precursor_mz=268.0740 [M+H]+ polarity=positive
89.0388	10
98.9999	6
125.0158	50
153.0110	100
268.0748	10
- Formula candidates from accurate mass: C9H15FNO5P (-1.7 ppm), C13H14ClNO3 (+1.9 ppm), C8H14ClF4NO2 (+6.8 ppm); 27 CHNOPSFCl formulas within 10 ppm
- Give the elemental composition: C13H14ClNO3
- Motif-indicating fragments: 125.0158 = chlorobenzyl
- Enter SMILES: Cc1cc(Cl)ccc1C(=O)N1CCC(C(=O)O)C1
- Which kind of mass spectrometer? Bruker timsTOF Pro 2
- Energy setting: stepped 20/40/60 eV
- Collision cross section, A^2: 158.0
